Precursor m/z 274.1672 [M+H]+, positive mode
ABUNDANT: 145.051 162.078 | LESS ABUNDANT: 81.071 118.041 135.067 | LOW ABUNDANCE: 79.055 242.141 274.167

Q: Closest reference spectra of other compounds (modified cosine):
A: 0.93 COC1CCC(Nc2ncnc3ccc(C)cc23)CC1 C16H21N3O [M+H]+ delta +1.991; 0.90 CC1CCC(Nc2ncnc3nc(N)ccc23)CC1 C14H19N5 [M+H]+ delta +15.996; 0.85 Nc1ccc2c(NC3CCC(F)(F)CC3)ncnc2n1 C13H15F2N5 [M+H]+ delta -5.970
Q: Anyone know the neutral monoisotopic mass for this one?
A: 273.1590
Q: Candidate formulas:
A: C13H24ClN3O (-3.2 ppm), C14H19N5O (+3.5 ppm), C14H27NS2 (+5.2 ppm), C11H23N5OS (-8.8 ppm); 10 CHNOPSFCl formulas within 10 ppm
Q: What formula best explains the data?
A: C14H19N5O
Q: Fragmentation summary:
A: 242.141 C13H16N5+, 162.078 C7H8N5+, 145.051 C7H5N4+, 81.071 C6H9+, 79.055 C6H7+
Q: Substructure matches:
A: methoxy; pyridine; pyrimidine
Q: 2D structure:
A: COC1CCC(Nc2ncnc3nc(N)ccc23)CC1
Q: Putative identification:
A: N4-(4-methoxycyclohexyl)pyrido[2,3-d]pyrimidine-4,7-diamine
Q: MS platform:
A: Bruker timsTOF Pro 2
Q: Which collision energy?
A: 40 eV
